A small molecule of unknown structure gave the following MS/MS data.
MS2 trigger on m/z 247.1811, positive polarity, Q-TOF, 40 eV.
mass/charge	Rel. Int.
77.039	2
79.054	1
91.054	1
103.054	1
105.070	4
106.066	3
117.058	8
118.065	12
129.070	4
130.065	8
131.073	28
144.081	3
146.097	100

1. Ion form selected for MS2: [M+H]+
2. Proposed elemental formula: C15H22N2O
3. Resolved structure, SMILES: C(C)(CC)NC(=O)C1CC(C)Nc2ccccc21
